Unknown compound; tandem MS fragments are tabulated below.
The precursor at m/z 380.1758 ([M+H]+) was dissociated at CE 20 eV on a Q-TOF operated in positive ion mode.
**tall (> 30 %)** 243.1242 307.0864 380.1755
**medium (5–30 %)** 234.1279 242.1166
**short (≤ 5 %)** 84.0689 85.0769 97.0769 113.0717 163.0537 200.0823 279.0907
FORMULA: C17H25N5O3S
SMILES: CCN(CC)S(=O)(=O)N1CCN(CC(=O)Nc2ccc(C#N)cc2)CC1
